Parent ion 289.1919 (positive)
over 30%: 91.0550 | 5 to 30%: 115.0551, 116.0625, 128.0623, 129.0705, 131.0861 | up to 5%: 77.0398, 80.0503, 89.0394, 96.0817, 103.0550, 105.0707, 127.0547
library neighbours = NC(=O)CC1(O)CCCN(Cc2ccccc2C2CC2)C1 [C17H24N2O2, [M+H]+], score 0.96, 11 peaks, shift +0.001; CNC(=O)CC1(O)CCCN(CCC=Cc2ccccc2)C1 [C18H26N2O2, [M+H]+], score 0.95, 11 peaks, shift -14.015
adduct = [M+H]+
neutral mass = 288.1838
candidate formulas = C15H29O3P (-2.8 ppm), C17H24N2O2 (+2.9 ppm), C12H25ClN6 (+5.9 ppm), C12H22F2N6 (-9.6 ppm); 11 CHNOPSFCl formulas within 10 ppm
formula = C17H24N2O2
fragments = 131.0861 C10H11+; 129.0705 C10H9+; 116.0625 C9H8+; 115.0551 C9H7+; 91.0550 C7H7+
smiles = C(N)(=O)CC1(O)CCCN(CCC=Cc2ccccc2)C1
name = 2-[3-hydroxy-1-(4-phenylbut-3-en-1-yl)piperidin-3-yl]acetamide
instrument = Bruker timsTOF Pro 2
collision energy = 60 eV
ccs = 169.9
